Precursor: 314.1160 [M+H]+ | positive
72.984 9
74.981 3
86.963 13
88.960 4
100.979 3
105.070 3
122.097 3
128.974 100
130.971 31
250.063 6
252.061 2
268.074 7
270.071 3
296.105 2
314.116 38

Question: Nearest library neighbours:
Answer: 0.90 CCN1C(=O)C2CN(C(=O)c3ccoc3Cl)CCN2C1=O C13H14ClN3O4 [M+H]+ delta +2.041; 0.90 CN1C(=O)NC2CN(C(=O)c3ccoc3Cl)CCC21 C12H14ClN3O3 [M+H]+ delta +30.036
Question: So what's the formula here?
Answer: C15H20ClNO4
Question: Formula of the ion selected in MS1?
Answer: C15H21ClNO4+
Question: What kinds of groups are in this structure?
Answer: amide; alcohol; piperidine; furan; aryl chloride
Question: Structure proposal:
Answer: CCOC1CC(O)C12CCN(C(=O)c1ccoc1Cl)CC2
Question: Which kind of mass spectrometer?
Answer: Bruker timsTOF Pro 2
Question: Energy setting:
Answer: stepped 20/40/60 eV
Question: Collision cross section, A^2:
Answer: 170.1
